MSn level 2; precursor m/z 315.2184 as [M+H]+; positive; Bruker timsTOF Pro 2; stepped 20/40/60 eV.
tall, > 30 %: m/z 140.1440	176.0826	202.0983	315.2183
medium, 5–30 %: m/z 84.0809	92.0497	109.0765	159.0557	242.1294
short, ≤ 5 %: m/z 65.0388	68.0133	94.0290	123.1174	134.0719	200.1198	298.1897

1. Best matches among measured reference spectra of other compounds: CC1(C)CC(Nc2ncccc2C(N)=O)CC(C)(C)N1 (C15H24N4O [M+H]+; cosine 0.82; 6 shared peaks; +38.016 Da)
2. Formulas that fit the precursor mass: C18H26N4O (+1.5 ppm), C12H28F2N4O3 (-5.8 ppm), C11H23FN10 (+6.4 ppm), C15H30N4OS (-9.3 ppm); 13 CHNOPSFCl formulas within 10 ppm
3. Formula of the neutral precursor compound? C18H26N4O
4. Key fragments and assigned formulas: 242.1294 C14H16N3O+; 202.0983 C11H12N3O+; 176.0826 C9H10N3O+; 159.0557 C9H7N2O+; 140.1440 C9H18N+
5. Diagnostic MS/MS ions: 84.0809 = tetrahydropyridinium (piperidine type)
6. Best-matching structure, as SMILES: Cc1ccc2nc(NC3CC(C)(C)NC(C)(C)C3)cc(=O)n2c1
7. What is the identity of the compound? 7-methyl-2-[(2,2,6,6-tetramethylpiperidin-4-yl)amino]-4H-pyrido[1,2-a]pyrimidin-4-one
